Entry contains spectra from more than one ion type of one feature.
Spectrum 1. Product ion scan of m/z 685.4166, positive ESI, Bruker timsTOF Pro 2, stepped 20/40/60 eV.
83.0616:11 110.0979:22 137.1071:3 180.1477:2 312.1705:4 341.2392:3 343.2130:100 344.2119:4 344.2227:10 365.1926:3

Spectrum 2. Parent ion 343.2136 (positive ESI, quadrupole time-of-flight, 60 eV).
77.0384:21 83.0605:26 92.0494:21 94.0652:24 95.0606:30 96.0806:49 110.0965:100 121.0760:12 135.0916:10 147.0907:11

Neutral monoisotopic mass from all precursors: 342.2047 from 685.4166 as [2M+H]+; 342.2063 from 343.2136 as [M+H]+.
{"formula": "C19H26N4O2", "fragments": "from the [2M+H]+ precursor, 343.2130 C19H27N4O2+, 312.1705 C18H22N3O2+, 110.0979 C7H12N+, 83.0616 C4H7N2+", "smiles": "CN1CCCC(CNC(=O)COc2ccccc2)C1c1cncn1C"}
